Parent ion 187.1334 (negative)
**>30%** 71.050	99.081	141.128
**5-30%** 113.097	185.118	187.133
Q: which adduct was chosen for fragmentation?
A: [M-H]-
Q: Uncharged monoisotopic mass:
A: 188.1412
Q: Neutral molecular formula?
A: C10H20O3
Q: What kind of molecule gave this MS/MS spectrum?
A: Fatty acids and conjugates
Q: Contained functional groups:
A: carboxylic acid, alcohol
Q: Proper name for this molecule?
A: 5-hydroxydecanoic acid
Q: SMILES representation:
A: O=C(O)CCCC(O)CCCCC
Q: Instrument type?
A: Orbitrap ID-X
Q: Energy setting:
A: NCE 30%
